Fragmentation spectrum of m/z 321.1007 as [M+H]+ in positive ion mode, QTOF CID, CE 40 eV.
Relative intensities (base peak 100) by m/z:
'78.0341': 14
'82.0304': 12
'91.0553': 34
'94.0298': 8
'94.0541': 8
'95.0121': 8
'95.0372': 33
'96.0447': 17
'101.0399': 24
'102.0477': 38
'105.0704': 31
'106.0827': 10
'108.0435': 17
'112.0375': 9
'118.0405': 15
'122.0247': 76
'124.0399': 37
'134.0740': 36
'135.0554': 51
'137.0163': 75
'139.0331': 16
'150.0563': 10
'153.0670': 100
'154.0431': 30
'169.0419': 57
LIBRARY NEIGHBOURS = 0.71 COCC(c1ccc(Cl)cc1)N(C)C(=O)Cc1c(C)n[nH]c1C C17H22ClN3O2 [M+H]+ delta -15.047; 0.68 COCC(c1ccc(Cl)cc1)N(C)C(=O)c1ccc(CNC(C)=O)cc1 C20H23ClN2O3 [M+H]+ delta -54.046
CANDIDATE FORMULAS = C16H17ClN2O3 (+2.0 ppm), C14H13FN4O4 (+4.2 ppm), C10H18F2O9 (+4.8 ppm); 75 CHNOPSFCl formulas within 10 ppm
FORMULA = C16H17ClN2O3
RDBE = 9
SMILES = COCC(c1ccc(Cl)cc1)N(C)C(=O)c1ccc(O)nc1
